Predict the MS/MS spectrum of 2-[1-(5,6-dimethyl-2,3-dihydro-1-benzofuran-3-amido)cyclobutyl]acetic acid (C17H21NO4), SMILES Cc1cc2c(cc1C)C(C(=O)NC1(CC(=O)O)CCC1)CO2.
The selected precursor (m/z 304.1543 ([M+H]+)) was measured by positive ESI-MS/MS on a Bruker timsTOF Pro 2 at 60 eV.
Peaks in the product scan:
m/z 77.039, y 4, ann C6H5+
m/z 91.055, y 33, ann C7H7+
m/z 93.070, y 4, ann C7H9+
m/z 95.049, y 2, ann C6H7O+
m/z 103.054, y 7, ann C8H7+
m/z 104.063, y 7, ann C8H8+
m/z 115.055, y 4, ann C9H7+
m/z 117.070, y 11, ann C9H9+
m/z 119.086, y 100, ann C9H11+
m/z 147.081, y 12, ann C10H11O+
CCS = 169.7
